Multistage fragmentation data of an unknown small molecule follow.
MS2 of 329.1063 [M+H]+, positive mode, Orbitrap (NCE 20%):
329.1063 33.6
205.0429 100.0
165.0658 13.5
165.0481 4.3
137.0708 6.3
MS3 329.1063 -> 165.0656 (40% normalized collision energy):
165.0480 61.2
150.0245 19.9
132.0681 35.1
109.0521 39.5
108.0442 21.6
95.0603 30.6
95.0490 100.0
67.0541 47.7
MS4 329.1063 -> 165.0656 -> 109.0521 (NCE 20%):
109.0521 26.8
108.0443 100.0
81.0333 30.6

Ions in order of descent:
C16H17N4O2S+ -(C8H8N2S)-> C8H9N2O2+ -(C2H2NO)-> C6H7NO+
From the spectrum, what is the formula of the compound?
C16H16N4O2S
Inferred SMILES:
Cc1ccc(C=NNC(=O)CSc2nc3ccccc3n2C)o1
